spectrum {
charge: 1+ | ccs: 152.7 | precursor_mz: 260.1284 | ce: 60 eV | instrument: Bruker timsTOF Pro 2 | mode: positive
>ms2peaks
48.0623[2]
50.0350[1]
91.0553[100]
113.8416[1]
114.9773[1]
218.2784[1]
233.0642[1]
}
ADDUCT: [M+H-H2O]+
NEUTRAL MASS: 277.1314
CANDIDATE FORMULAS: C15H19NO4 (+1.0 ppm), C8H16F5N5 (-3.2 ppm), C16H15N5 (-3.8 ppm), C13H24FNS2 (-6.2 ppm), C6H18F3N7S (+7.4 ppm); 15 CHNOPSFCl formulas within 10 ppm
FORMULA: C15H19NO4
PRECURSOR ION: C15H18NO3+
FRAGMENTS: 91.0553 C7H7+
SMILES: CC(Cc1ccccc1)C(=O)N1CCOCC1C(=O)O
